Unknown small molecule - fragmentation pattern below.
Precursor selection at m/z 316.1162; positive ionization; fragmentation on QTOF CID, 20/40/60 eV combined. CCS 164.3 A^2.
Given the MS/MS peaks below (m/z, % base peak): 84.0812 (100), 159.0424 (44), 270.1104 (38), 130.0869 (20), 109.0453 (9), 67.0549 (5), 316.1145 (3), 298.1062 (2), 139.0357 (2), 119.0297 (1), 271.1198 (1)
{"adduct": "[M+H]+", "formula": "C15H16F3NO3", "smiles": "O=C(Cc1cccc(C(F)(F)F)c1)NC1(C(=O)O)CCCC1", "name": "1-{2-[3-(trifluoromethyl)phenyl]acetamido}cyclopentane-1-carboxylic acid"}
